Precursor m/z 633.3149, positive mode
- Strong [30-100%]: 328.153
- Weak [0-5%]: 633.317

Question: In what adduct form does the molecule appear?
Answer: [2M+Na]+
Question: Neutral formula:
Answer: C17H23NO4
Question: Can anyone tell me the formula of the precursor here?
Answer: C34H46N2NaO8+
Question: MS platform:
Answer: Bruker timsTOF Pro 2
Question: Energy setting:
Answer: 20 eV
Question: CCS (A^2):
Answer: 254.0
